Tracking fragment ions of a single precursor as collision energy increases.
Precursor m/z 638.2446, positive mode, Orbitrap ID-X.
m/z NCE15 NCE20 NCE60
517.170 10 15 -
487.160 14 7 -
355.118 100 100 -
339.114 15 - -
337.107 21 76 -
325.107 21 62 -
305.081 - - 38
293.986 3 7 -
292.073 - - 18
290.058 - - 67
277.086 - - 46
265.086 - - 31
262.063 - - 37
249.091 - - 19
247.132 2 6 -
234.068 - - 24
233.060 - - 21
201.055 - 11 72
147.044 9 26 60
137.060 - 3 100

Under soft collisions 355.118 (C20H19O6+) leads; under hard collisions 137.060 (C8H9O2+) leads.
Adduct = [M+NH4]+
Fragments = 517.170 C26H29O11+; 487.160 C25H27O10+; 355.118 C20H19O6+; 337.107 C20H17O5+; 325.107 C19H17O5+; 305.081 C19H13O4+; 292.073 C18H12O4+; 277.086 C18H13O3+
Formula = C30H36O14
Smiles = COc1cc(C2Oc3c(OC)cc(C=CC(=O)OCC4OC(OC(C)(C)C(=O)O)C(O)C(O)C4O)cc3C2CO)ccc1O
